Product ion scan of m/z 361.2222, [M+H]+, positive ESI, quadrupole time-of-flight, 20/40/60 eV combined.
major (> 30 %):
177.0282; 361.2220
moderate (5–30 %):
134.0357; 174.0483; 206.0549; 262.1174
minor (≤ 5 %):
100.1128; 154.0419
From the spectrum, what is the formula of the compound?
C17H27F3N4O
Compound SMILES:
N1(C(CNC(=O)c2cn(C)nc2C(F)(F)F)C(C)C)CCCCCC1
